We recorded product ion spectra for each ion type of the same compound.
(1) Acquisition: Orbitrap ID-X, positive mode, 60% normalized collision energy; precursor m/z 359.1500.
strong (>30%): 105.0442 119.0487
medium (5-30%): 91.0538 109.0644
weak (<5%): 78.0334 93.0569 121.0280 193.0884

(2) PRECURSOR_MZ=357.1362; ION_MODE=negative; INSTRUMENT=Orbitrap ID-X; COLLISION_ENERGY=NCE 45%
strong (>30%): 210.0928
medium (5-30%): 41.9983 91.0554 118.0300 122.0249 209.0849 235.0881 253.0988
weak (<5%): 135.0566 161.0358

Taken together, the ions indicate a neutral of 358.1427 from 359.1500 as [M+H]+; 358.1435 from 357.1362 as [M-H]-.
Formula	C21H18N4O2
Fragments	from the [M+H]+ precursor, 119.0487 C8H7O+; 105.0442 C6H5N2+; 91.0538 C7H7+
Smiles	Cc1cccc(C(=O)Nc2ccc(C(=O)NN=Cc3cccnc3)cc2)c1
